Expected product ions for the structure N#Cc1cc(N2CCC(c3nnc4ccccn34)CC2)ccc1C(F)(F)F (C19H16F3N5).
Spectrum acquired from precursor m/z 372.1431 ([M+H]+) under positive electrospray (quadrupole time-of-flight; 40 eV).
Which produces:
mz_values <- c(233.089, 372.144, 251.079, 93.045, 278.090, 225.064, 213.083, 197.033)
intensity_values <- c(100, 76, 62, 26, 21, 19, 14, 10)
ion <- c("C13H11F2N2+", "C19H17F3N5+", "C13H10F3N2+", NA, NA, "C11H8F3N2+", "C13H10FN2+", "C9H4F3N2+")
